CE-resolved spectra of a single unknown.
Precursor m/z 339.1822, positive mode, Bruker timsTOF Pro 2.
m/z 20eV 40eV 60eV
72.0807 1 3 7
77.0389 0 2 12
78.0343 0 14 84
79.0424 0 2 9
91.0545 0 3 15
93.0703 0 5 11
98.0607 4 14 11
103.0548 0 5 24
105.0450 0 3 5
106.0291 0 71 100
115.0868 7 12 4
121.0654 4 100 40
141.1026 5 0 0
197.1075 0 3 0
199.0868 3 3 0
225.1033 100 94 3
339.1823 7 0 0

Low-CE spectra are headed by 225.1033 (C14H13N2O+); high-CE spectra are headed by 106.0291 (C6H4NO+).
{"adduct": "[M+H]+", "formula": "C19H22N4O2", "smiles": "CC(NC(=O)N1CCCC1)c1ccc(NC(=O)c2ccncc2)cc1"}
